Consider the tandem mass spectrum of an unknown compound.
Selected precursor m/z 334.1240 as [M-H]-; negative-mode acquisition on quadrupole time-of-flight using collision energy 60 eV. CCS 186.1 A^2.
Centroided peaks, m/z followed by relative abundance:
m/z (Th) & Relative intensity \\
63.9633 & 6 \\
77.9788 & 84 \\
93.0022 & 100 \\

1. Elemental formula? C16H21N3O3S
2. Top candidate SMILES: CC(C)(C)c1cc(NC(=O)CS(C)(=O)=O)n(-c2ccccc2)n1
